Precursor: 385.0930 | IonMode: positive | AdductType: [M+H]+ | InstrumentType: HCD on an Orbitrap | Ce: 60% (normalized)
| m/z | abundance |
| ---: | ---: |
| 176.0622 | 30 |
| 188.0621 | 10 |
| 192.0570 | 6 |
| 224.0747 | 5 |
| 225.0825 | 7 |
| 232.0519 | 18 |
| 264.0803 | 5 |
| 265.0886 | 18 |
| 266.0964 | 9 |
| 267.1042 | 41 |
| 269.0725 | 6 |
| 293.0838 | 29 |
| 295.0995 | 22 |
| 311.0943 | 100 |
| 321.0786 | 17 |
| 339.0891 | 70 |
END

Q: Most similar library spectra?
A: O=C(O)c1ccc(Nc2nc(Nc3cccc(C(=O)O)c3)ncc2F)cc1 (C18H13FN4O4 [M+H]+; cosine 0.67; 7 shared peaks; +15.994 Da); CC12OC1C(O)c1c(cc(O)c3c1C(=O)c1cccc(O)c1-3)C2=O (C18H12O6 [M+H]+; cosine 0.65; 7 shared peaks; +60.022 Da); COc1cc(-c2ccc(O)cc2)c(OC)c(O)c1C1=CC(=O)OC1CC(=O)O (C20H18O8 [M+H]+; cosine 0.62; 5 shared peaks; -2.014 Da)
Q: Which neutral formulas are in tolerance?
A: C12H22FN4O3PS2 (+0.6 ppm), C18H13FN4O5 (-3.3 ppm), C8H17ClF4N8OS (-3.5 ppm), C15H21N4O2PS2 (+3.6 ppm), C24H11F3N2 (-4.5 ppm); 91 CHNOPSFCl formulas within 5 ppm
Q: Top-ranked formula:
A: C18H13FN4O5
Q: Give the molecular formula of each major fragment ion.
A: 339.0891 C17H12FN4O3+, 311.0943 C16H12FN4O2+, 295.0995 C16H12FN4O+, 293.0838 C16H10FN4O+, 267.1042 C15H12FN4+, 265.0886 C15H10FN4+, 232.0519 C11H7FN3O2+, 176.0622 C9H7FN3+
Q: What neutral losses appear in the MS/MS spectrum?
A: CH2O2 (formic acid (or H2O + CO)) to 339.0891
Q: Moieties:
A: carboxylic acid, phenol, aniline nitrogen, benzene ring, pyrimidine, aryl fluoride
Q: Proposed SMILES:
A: N(c1ccc(O)c(C(=O)O)c1)c1ncc(F)c(Nc2ccc(C(=O)O)cc2)n1
